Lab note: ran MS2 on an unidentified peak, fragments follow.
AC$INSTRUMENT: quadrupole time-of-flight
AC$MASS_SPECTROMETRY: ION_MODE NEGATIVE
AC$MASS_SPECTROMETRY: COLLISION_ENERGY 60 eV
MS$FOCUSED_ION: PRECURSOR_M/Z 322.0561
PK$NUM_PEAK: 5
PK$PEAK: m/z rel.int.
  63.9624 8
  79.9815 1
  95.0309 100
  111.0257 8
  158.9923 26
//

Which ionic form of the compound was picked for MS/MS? [M-H]-. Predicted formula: C15H14FNO4S. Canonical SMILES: O=S(=O)(NCc1ccc2c(c1)OCCO2)c1ccc(F)cc1.
